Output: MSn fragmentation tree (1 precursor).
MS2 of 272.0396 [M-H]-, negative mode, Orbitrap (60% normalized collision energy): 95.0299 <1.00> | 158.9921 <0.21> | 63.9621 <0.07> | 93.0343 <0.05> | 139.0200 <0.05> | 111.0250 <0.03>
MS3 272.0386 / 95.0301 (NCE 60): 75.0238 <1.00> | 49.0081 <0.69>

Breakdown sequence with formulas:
C11H11FNO4S-, minus C5H7NO4S gives C6H4F-
FORMULA: C11H12FNO4S
SMILES: O=C(O)C1CCCN1S(=O)(=O)c1ccc(F)cc1
